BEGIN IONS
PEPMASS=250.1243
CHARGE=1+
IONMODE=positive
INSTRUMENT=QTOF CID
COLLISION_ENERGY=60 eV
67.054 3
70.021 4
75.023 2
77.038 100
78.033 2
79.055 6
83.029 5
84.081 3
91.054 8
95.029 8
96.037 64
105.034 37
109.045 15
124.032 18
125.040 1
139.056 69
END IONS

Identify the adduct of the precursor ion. [M+H-CH3OH]+. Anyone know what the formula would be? C15H20FNO3. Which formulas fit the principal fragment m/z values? 139.056 C8H8FO+, 96.037 C6H5F+, 77.038 C6H5+. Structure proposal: COCC1CCC1NC(=O)Cc1ccc(OC)c(F)c1. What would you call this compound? 2-(3-fluoro-4-methoxyphenyl)-N-[(1R,2S)-2-(methoxymethyl)cyclobutyl]acetamide.
